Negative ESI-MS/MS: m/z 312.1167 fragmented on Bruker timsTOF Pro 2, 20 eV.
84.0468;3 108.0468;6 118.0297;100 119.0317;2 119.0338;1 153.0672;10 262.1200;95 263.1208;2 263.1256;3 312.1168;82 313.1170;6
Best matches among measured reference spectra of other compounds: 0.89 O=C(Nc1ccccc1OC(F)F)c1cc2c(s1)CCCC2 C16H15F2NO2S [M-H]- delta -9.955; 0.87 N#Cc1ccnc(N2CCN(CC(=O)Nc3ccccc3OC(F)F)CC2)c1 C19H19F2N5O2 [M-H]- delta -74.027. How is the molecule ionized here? [M-H]-. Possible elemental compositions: C14H17F2N3O3 (+0.6 ppm), C15H21FNO3P (-1.1 ppm), C18H20NO2P (+2.6 ppm), C14H20ClF4N (+6.2 ppm), C10H13F2N9O (+9.1 ppm); 36 CHNOPSFCl formulas within 10 ppm. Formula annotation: C14H17F2N3O3. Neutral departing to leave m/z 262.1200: CF2. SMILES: CC(C(=O)Nc1ccc(OC(F)F)cc1)N1CCNC(=O)C1.
